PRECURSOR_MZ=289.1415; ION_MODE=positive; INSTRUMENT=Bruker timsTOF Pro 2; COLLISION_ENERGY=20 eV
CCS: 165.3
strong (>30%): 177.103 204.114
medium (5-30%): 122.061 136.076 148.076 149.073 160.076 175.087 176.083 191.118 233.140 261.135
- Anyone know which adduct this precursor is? [M+H]+
- Formula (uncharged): C13H16N6O2
- Candidate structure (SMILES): O=C(Cn1cnnn1)N1CCN(c2cccc(O)c2)CC1
